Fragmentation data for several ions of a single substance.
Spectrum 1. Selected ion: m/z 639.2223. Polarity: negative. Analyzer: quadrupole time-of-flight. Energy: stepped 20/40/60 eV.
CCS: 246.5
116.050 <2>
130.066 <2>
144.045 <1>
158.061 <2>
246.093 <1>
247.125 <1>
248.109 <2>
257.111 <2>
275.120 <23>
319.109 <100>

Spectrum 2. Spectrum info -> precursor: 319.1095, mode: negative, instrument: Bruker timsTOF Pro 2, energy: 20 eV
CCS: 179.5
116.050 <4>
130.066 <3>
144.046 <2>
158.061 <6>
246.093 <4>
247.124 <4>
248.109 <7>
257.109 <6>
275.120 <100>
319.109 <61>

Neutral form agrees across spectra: 320.1148 from 639.2223 as [2M-H]-; 320.1168 from 319.1095 as [M-H]-.
- what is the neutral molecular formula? C19H16N2O3
- Which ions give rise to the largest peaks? from the [M-H]- precursor, 275.120 C18H15N2O-, 257.109 C18H13N2-, 248.109 C17H14NO-, 158.061 C10H8NO-, 116.050 C8H6N-
- Elucidated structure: N#CCc1cccc(C(=O)N2Cc3ccccc3CC2C(=O)O)c1
